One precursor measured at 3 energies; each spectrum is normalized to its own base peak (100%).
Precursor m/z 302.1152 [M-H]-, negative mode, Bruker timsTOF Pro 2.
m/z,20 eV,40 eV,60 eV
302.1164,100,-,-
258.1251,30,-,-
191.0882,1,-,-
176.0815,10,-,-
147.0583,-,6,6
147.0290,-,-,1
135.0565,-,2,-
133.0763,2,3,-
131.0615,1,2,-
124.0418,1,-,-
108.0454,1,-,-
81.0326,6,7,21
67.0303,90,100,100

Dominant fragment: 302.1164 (C15H16N3O4-) at low energy, 67.0303 (C3H3N2-) at high energy.
Top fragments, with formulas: 258.1251 C14H16N3O2-, 176.0815 C9H10N3O-, 67.0303 C3H3N2-. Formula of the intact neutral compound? C15H17N3O4. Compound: 1-[1-(3-methylfuran-2-carbonyl)piperidin-3-yl]-1H-pyrazole-4-carboxylic acid. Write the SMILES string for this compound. Cc1ccoc1C(=O)N1CCCC(n2cc(C(=O)O)cn2)C1.
